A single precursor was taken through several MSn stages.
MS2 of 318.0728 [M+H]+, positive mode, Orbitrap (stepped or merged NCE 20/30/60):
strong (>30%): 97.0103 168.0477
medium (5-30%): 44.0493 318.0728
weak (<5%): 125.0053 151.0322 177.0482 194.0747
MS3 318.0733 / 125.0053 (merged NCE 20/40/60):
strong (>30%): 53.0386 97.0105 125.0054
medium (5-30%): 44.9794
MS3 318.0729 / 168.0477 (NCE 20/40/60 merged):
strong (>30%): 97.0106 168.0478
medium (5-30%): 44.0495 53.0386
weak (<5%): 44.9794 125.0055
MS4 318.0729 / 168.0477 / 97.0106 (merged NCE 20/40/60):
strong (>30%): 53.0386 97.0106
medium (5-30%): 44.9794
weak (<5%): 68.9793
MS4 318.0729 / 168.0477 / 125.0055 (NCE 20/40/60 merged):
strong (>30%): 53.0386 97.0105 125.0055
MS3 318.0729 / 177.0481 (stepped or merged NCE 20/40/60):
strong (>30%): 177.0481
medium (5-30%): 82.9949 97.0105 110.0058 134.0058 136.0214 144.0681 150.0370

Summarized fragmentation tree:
C15H16N3OS2+, minus C9H11N3S gives C6H5OS+
C15H16N3OS2+, minus C7H6N2S gives C8H10NOS+, minus C3H5NO gives C5H5S+
C15H16N3OS2+, minus C7H6N2S gives C8H10NOS+, minus C2H5N gives C6H5OS+
C15H16N3OS2+, minus C6H7NOS gives C9H9N2S+
Formula: C15H15N3OS2
Smiles: O=C(Cc1cccs1)NCCn1ccc(-c2ccsc2)n1
